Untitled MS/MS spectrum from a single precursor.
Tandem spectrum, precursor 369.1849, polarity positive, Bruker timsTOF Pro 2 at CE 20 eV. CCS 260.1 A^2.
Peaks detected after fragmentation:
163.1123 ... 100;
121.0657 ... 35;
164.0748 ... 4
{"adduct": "[M+H]+", "formula": "C18H28N2O4S", "smiles": "Cc1ccc(CNC(=O)NC2CCC(C)S(=O)(=O)C2)c(OC(C)C)c1"}
